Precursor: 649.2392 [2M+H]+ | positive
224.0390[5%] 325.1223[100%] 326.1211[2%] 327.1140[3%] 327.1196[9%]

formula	C15H20N2O4S
instrument	Bruker timsTOF Pro 2
collision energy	40 eV
ccs	249.1
